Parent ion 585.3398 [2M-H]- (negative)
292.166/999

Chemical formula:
C15H23N3O3
MS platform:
Bruker timsTOF Pro 2
CE:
20 eV
Collision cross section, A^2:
240.7
